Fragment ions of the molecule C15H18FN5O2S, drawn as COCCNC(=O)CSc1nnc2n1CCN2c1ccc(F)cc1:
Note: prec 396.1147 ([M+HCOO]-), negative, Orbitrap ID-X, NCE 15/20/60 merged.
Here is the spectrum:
INTENSE:
44.998; 350.108 [C15H17FN5O2S-]
MODERATE:
57.975 [CNS-]; 135.036; 234.037
